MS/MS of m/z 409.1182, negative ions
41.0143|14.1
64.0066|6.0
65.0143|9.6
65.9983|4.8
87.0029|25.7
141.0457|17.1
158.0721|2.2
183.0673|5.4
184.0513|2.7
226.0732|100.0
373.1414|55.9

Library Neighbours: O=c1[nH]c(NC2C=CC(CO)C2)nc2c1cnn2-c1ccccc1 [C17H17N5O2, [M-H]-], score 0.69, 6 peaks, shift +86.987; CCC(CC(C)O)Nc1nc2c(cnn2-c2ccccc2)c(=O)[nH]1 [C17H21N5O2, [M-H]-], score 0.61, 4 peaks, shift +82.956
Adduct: [M+Cl]-
Formula: C20H18N6O2
Fragments: 373.1414 C20H17N6O2-; 226.0732 C11H8N5O-; 183.0673 C10H7N4-; 65.9983 C3NO-; 65.0143 C3HN2-
Smiles: NC(=O)CC(Nc1nc2c(cnn2-c2ccccc2)c(=O)[nH]1)c1ccccc1
Instrument: Orbitrap ID-X, MSn scans merged into one pseudo-MS2
Collision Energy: NCE 15/20/40/60 merged
